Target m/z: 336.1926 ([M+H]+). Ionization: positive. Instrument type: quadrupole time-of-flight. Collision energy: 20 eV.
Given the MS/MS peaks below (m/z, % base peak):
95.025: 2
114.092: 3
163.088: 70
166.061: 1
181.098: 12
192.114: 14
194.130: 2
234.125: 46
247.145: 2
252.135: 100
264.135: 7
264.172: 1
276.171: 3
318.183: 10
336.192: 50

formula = C17H25N3O4
smiles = O=C(O)CCN(C(=O)c1ccn(C2CCCC2)n1)C1CCOCC1
